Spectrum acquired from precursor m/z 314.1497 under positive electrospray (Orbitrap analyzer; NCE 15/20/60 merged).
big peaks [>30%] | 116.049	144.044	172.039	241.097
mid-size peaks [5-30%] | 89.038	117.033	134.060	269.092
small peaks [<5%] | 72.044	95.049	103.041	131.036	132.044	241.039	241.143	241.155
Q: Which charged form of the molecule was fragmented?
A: [M+H]+
Q: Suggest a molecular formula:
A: C17H19N3O3
Q: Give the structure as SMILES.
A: c1ccccc1-c1ncoc1C(=O)N1CCCC1C(=O)N(C)C
